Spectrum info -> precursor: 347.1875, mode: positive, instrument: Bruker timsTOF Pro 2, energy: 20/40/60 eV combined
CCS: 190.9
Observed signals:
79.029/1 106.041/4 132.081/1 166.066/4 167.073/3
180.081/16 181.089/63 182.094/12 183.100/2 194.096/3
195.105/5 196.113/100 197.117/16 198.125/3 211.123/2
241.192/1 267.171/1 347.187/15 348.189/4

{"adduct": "[M+H]+", "formula": "C21H22N4O", "smiles": "CCN(C(=O)c1cnccn1)C(c1cccnc1)c1cc(C)cc(C)c1", "name": "N-[(3,5-dimethylphenyl)(pyridin-3-yl)methyl]-N-ethylpyrazine-2-carboxamide"}
